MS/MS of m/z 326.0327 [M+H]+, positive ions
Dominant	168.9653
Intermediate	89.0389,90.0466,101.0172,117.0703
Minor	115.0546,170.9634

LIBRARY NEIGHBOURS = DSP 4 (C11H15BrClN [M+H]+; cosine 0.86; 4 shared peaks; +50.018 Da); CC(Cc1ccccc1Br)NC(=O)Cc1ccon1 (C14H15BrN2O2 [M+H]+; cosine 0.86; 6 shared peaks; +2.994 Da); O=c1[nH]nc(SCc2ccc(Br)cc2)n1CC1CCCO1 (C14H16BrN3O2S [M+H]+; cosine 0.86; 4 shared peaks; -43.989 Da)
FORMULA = C13H16BrN3S
FRAGMENTS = 168.9653 C7H6Br+; 117.0703 C9H9+; 101.0172 C3H5N2S+
RDBE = 7
GROUPS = secondary amine; benzene ring; aryl bromide
SMILES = Cc1nnc(CNC(CC)c2ccccc2Br)s1
NAME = [1-(2-bromophenyl)propyl][(5-methyl-1,3,4-thiadiazol-2-yl)methyl]amine
INSTRUMENT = Bruker timsTOF Pro 2
COLLISION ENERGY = 60 eV
CCS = 165.1
